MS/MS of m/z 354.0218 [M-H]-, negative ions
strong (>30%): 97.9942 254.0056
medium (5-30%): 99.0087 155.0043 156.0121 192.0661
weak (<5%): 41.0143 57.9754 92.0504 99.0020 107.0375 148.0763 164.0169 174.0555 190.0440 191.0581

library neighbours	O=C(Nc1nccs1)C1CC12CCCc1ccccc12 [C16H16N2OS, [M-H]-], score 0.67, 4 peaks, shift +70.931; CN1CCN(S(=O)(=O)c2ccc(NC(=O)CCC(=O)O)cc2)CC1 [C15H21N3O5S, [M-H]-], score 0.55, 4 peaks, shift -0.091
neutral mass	355.0297
candidate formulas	C8H20Cl2N3O4PS (+0.4 ppm), C15H10N5O2PS (-0.6 ppm), C13H13N3O5S2 (-1.7 ppm); 63 CHNOPSFCl formulas within 5 ppm
formula	C13H13N3O5S2
fragments	254.0056 C9H8N3O2S2-; 155.0043 C6H5NO2S-; 97.9942 C3H2N2S-
class	Benzene and substituted derivatives / Benzenesulfonamides
smiles	s1ccnc1NS(=O)(=O)c1ccc(NC(=O)CCC(=O)O)cc1
name	succinylsulfathiazole
instrument	Orbitrap ID-X
collision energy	NCE 30%
